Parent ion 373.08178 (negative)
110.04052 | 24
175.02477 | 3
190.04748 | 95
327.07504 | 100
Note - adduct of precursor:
[M+HCOO]-
Monoisotopic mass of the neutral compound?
328.0835
Formula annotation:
C15H12F4N2O2
Structural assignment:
COc1ccc(C(F)(F)F)cc1NC(=O)Nc1ccccc1F
MS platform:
Orbitrap ID-X
Collision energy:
15% (normalized)
